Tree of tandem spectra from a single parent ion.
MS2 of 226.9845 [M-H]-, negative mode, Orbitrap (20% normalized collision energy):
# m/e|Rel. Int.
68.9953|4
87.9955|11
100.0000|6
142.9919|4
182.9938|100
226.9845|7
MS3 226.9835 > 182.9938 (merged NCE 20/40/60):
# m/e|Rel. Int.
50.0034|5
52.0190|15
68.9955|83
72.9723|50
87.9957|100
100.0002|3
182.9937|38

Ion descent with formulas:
C6H3ClF3N2O2- -(CO2)-> C5H3ClF3N2-
FORMULA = C6H4ClF3N2O2
NAME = 4-chloro-1-methyl-5-(trifluoromethyl)-1H-pyrazole-3-carboxylic acid
SMILES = c1(C(=O)O)nn(C)c(C(F)(F)F)c1Cl
